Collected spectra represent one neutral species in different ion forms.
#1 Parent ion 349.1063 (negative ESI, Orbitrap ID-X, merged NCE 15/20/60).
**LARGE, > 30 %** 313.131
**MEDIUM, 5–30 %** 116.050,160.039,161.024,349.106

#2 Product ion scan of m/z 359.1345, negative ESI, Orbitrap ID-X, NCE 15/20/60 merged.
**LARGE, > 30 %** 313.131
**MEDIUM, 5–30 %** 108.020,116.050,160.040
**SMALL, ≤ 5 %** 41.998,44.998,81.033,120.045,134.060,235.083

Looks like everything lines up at 314.1369 from 349.1063 as [M+Cl]-; 314.1363 from 359.1345 as [M+HCOO]- neutral.
Formula: C16H18N4O3
Fragments: from the [M+HCOO]- precursor, 160.040 C9H6NO2-; 120.045 C7H6NO-; 116.050 C8H6N-; 108.020 C4H2N3O-
Smiles: n1(C2CCOC2)cc(NC(=O)CNC(=O)c2ccccc2)cn1
